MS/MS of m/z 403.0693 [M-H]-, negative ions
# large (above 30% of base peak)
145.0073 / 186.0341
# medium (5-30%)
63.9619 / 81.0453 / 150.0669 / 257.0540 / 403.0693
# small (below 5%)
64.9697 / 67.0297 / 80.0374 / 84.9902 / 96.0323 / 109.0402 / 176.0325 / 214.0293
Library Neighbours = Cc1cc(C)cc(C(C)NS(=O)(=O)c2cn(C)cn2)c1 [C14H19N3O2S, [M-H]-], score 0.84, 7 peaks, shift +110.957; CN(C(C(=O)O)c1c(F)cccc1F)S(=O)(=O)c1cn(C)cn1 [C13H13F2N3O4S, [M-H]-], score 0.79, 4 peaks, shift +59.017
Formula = C15H15F3N4O4S
Smiles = Cn1cnc(S(=O)(=O)NC2CCN(c3cccc(OC(F)(F)F)c3)C2=O)c1
Name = 1-methyl-N-{2-oxo-1-[3-(trifluoromethoxy)phenyl]pyrrolidin-3-yl}-1H-imidazole-4-sulfonamide
Instrument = Orbitrap ID-X
Collision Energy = NCE 20/30/60 merged
